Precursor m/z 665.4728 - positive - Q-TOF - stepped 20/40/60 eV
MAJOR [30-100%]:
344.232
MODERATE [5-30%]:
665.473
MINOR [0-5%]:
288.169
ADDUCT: [2M+Na]+
FORMULA: C18H31N3O2
SMILES: C1CCCC(C(CCO)NC(=O)c2cc(C)n(C(C)(C)C)n2)C1
